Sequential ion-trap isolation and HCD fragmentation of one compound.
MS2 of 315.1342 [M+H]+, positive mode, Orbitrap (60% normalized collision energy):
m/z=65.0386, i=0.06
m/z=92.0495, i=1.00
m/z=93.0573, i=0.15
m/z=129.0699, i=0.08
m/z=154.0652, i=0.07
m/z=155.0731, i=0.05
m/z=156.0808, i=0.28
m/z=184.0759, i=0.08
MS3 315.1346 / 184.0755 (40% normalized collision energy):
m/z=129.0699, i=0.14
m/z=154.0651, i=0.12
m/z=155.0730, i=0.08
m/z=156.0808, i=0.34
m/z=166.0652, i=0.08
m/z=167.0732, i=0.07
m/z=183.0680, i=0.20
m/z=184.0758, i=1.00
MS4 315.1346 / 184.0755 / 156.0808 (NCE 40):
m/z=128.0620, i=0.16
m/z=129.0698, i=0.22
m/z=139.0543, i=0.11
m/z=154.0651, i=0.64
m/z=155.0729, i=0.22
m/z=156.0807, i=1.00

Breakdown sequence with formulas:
C17H19N2O4+, minus C5H9NO3 gives C12H10NO+, minus CO gives C11H10N+
{"formula": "C17H18N2O4", "smiles": "CC(C)(NC(=O)c1cccc(OCc2cccnc2)c1)C(=O)O"}
